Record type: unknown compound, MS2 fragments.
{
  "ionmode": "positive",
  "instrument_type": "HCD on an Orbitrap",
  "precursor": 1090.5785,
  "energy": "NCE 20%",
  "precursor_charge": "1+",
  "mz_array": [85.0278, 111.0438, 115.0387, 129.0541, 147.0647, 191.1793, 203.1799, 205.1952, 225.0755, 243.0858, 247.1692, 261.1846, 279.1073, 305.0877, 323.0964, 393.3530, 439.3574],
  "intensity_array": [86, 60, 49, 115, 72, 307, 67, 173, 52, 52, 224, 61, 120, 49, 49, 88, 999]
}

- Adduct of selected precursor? [M+NH4]+
- List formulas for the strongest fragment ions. 279.1073 C11H19O8+; 147.0647 C6H11O4+; 129.0541 C6H9O3+; 111.0438 C6H7O2+; 85.0278 C4H5O2+
- The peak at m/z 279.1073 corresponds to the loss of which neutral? C42H69NO14
- What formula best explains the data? C53H84O22
- rdbe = 12
- Predicted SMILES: CC1OC(OC2C(O)COC(OC3C(OC4CCC5(C)C(CCC6(C)C5CC=C5C7CC(C)(C)CCC7(C(=O)OC7OC(CO)C(O)C(O)C7O)CCC56C)C4(C)C)OC(C(=O)O)C(O)C3O)C2O)C(O)C(O)C1O
